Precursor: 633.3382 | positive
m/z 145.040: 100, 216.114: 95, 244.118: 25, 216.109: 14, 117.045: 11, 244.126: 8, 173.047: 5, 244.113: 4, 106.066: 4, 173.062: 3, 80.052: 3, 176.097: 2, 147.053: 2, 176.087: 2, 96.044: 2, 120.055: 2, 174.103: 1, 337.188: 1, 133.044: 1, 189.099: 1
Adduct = [2M+H]+
Formula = C15H20N6O2
Fragments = 244.118 C12H14N5O+, 216.114 C12H14N3O+, 173.047 C8H5N4O+
Smiles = CCNC(=O)C(NC(=O)c1cncc(-n2ccnn2)c1)C(C)C
Instrument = Bruker timsTOF Pro 2
Collision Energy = 60 eV
Ccs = 245.4
